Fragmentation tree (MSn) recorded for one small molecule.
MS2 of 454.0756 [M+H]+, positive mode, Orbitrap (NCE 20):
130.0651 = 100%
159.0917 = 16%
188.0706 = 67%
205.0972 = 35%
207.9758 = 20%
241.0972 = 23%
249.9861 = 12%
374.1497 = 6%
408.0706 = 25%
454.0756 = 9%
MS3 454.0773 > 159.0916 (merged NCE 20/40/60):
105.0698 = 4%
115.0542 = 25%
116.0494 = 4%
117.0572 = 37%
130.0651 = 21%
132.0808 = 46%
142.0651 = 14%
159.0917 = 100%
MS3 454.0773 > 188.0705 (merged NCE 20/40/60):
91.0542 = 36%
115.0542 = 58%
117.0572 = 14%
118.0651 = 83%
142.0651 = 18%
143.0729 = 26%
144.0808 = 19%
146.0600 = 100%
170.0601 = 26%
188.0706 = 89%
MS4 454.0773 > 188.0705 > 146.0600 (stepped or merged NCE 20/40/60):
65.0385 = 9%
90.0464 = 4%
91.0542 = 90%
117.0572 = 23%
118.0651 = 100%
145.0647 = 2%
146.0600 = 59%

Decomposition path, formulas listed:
C22H21BrN3O3+ -(C12H10BrNO3)-> C10H11N2+
C22H21BrN3O3+ -(C11H11BrN2O)-> C11H10NO2+ -(C2H2O)-> C9H8NO+
1. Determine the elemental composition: C22H20BrN3O3
2. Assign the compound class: Organic acids and derivatives > Carboxylic acids and derivatives
3. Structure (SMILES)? O=C(CCn1ccc2c(Br)cccc21)NC(Cc1c[nH]c2ccccc12)C(=O)O
